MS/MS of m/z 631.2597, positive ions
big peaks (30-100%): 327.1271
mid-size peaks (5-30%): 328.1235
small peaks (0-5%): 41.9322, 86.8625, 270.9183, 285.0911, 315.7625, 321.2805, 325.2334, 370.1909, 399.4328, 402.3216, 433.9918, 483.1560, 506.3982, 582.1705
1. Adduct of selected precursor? [2M+Na]+
2. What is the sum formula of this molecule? C15H20N4OS
3. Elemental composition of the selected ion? C30H40N8NaO2S2+
4. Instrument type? Bruker timsTOF Pro 2
5. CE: 60 eV
6. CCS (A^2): 245.8
